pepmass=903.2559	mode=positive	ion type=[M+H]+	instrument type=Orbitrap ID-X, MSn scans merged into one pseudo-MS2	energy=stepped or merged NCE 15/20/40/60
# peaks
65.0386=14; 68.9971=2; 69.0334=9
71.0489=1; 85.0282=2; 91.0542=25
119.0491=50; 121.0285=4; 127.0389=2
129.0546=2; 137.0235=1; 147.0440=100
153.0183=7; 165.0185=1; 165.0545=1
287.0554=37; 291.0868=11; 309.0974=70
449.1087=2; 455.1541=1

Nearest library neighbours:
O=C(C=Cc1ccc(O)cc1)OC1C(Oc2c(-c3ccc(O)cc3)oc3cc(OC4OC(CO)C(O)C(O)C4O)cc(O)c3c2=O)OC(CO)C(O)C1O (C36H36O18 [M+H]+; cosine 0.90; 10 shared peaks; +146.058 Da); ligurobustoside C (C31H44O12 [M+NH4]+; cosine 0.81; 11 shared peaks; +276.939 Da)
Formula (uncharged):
C42H46O22
What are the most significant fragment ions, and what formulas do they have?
309.0974 C15H17O7+, 291.0868 C15H15O6+, 287.0554 C15H11O6+, 147.0440 C9H7O2+, 119.0491 C8H7O+, 91.0542 C7H7+, 69.0334 C4H5O+, 65.0386 C5H5+
Diagnostic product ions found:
153.0183 = flavonoid A-ring RDA ion (1,3A+); 147.0440 = coumaroyl acylium; 91.0542 = benzyl/tropylium
State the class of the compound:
Flavonoids / Flavonoid glycosides
Biosynthetic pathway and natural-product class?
Shikimates and Phenylpropanoids > Flavonoids > Flavonols
Resolved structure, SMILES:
CC1OC(OC2C(Oc3c(-c4ccc(O)cc4)oc4cc(OC5OC(CO)C(O)C(O)C5OC(=O)C=Cc5ccc(O)cc5)cc(O)c4c3=O)OC(CO)C(O)C2O)C(O)C(O)C1O
Producer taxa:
Allium ursinum
